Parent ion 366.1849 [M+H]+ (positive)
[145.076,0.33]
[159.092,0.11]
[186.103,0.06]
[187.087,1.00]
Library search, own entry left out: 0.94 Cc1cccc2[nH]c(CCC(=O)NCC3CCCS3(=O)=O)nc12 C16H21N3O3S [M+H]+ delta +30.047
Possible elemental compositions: C18H27N3O3S (+0.9 ppm), C17H29ClFNO4 (+1.9 ppm), C19H20FN7 (+3.3 ppm), C18H24FN3O4 (+7.0 ppm), C15H31N3O3S2 (-8.4 ppm); 52 CHNOPSFCl formulas within 10 ppm
Anyone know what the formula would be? C18H27N3O3S
Q: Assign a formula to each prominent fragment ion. 187.087 C11H11N2O+; 186.103 C11H12N3+; 159.092 C10H11N2+; 145.076 C9H9N2+
Q: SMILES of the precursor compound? Cc1cccc2[nH]c(CCC(=O)NC(CC(C)C)CS(C)(=O)=O)nc12
Which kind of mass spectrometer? Bruker timsTOF Pro 2
Energy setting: 40 eV
Collision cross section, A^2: 188.4
